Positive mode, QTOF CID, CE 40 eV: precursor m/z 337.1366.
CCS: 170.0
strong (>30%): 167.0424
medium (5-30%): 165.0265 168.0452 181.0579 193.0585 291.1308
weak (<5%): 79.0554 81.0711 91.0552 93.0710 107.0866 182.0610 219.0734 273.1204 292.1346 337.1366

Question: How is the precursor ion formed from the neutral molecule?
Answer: [M+H]+
Question: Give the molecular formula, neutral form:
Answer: C17H18F2N2O3
Question: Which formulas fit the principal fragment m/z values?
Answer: 291.1308 C16H17F2N2O+; 273.1204 C16H15F2N2+; 219.0734 C12H9F2N2+; 193.0585 C10H7F2N2+; 181.0579 C9H7F2N2+; 167.0424 C8H5F2N2+; 165.0265 C8H3F2N2+
Question: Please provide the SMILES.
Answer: N#Cc1cc(F)c(N2CCC(C3CCC(C(=O)O)O3)CC2)c(F)c1
Question: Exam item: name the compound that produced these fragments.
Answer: (2R,5S)-5-[1-(4-cyano-2,6-difluorophenyl)piperidin-4-yl]oxolane-2-carboxylic acid
